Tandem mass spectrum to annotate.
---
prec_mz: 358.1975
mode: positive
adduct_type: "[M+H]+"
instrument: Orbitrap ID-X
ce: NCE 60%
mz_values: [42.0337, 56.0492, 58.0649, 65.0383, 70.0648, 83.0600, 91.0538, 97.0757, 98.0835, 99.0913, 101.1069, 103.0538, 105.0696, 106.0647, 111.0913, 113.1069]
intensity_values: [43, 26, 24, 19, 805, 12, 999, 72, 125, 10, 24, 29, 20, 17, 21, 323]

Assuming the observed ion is [M+H]+, M is 358.1975 - 1.0073 = 357.1902 Da.
Accurate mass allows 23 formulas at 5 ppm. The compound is C17H23N7O2 (-3.1 ppm, 10 rings plus double bonds).
Fragment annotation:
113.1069 C6H13N2+, loss of C11H11N5O2
98.0835 C5H10N2+, loss of C12H14N5O2
97.0757 C5H9N2+, loss of C12H15N5O2
91.0538 C7H7+, loss of C10H17N7O2; benzyl/tropylium
70.0648 C4H8N+, loss of C13H16N6O2
42.0337 C2H4N+, loss of C15H20N6O2
Give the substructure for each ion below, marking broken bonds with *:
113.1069 *CN1CCN(C)CC1
98.0835 *N1CCN(C)CC1
97.0757 *N1CCN(C)CC1
91.0538 *Cc1ccccc1
Confirmed: CN1CCN(CC(=O)Nc2c(C(N)=O)nnn2Cc2ccccc2)CC1 (C17H23N7O2).
